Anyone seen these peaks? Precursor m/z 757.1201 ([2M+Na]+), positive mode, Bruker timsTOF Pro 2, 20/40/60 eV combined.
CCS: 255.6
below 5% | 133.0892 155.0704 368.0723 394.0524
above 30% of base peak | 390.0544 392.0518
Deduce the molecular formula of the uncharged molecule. C17H18ClNO4S. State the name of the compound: 1-(4-chloro-2,5-dimethoxybenzenesulfonyl)-2-methyl-2,3-dihydro-1H-indole. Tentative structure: COc1cc(S(=O)(=O)N2c3ccccc3CC2C)c(OC)cc1Cl.
